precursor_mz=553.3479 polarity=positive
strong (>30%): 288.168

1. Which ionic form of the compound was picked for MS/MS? [2M+Na]+
2. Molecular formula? C14H23N3O2
3. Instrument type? Bruker timsTOF Pro 2
4. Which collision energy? 40 eV
5. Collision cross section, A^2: 244.8
